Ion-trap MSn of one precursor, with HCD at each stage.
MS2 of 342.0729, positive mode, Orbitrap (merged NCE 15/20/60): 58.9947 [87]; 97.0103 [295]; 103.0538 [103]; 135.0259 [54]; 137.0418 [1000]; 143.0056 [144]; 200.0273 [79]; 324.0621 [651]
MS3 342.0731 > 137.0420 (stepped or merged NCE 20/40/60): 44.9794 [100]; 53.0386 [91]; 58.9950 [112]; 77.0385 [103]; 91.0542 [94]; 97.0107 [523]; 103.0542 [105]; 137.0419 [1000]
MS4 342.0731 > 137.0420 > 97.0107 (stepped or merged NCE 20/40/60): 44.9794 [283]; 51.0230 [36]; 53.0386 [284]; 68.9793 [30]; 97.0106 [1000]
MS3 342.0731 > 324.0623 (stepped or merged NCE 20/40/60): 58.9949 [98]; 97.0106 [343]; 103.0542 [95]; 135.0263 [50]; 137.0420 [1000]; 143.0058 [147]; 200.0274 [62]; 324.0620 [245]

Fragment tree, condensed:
C16H18ClFNO2S+ -(C8H9ClFNO2)-> C8H9S+ -(C3H4)-> C5H5S+
C16H18ClFNO2S+ -(H2O)-> C16H16ClFNOS+
Precursor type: [M+H]+
Formula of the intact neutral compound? C16H17ClFNO2S
Output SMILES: CC(O)(CNC(=O)Cc1c(F)cccc1Cl)Cc1ccsc1
